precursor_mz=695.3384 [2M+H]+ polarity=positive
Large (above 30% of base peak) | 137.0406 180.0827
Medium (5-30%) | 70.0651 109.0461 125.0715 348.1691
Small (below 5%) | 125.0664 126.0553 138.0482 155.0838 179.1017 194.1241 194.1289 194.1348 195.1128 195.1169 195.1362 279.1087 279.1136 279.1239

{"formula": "C18H22FN3O3", "rdbe": "9", "smiles": "Cc1ccc(C(=O)NCCNC(=O)C2CC(=O)N(C3CC3)C2)cc1F", "name": "N-{2-[(1-cyclopropyl-5-oxopyrrolidin-3-yl)formamido]ethyl}-3-fluoro-4-methylbenzamide", "instrument": "Bruker timsTOF Pro 2", "collision_energy": "60 eV", "ccs": "243.2"}
